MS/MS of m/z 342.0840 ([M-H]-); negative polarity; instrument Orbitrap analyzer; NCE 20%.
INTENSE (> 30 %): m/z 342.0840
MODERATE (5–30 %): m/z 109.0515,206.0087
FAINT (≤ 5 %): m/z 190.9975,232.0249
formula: C13H15F2N5O2S
smiles: O=S(=O)(c1cccc(C(F)F)c1)N1CCN(c2ncn[nH]2)CC1
